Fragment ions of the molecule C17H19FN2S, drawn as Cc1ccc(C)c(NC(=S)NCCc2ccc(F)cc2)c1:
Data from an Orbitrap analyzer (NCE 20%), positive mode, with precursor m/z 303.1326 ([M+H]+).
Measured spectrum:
98.0961:3 122.0963:100[C8H12N+] 123.0603:53[C8H8F+] 140.0869:18[C8H11FN+] 164.0529:11[C9H10NS+] 303.1328:98[C17H20FN2S+]
